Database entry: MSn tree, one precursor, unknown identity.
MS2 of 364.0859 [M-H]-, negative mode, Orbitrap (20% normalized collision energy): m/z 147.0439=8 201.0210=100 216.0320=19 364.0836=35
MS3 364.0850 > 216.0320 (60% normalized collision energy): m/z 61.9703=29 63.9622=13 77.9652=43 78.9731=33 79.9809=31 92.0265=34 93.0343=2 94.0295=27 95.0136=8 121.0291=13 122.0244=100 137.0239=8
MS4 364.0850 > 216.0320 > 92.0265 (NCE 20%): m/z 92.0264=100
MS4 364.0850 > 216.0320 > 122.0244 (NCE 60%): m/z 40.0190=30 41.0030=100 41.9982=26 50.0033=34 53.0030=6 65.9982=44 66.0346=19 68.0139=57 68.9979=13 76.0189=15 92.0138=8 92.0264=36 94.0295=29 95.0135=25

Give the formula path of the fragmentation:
C17H18NO6S- -(C9H8O2)-> C8H10NO4S- -(C2H6NO3S)-> C6H4O-
1. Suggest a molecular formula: C17H19NO6S
2. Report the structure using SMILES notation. COc1ccc(OC)c(S(=O)(=O)NC(Cc2ccccc2)C(=O)O)c1
3. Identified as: N-[(2,5-dimethoxyphenyl)sulfonyl]phenylalanine
